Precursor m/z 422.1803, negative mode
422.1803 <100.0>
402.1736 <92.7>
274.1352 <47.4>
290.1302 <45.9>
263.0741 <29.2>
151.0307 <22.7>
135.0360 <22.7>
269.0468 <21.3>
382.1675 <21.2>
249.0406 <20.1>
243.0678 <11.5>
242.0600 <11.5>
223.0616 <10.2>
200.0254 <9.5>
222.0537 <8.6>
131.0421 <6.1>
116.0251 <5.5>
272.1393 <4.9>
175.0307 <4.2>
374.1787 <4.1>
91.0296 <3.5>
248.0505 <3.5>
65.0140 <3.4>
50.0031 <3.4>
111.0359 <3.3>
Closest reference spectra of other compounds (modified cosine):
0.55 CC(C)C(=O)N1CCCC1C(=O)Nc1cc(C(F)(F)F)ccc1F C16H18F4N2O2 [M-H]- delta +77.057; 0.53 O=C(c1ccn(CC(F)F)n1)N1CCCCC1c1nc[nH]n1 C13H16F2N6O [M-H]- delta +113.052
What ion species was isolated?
[M-H]-
What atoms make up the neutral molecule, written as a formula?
C20H24F3N5O2
Looking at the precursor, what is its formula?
C20H23F3N5O2-
NEUTRAL_LOSSES:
FH (hydrogen fluoride) to 402.1736
Suggested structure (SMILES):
CC1CCCCN1CC(=O)Nc1ccc(F)c(NC(=O)c2cnn(C)c2C(F)F)c1
MS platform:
Orbitrap ID-X, MSn scans merged into one pseudo-MS2
Which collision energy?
stepped or merged NCE 20/30/40/60
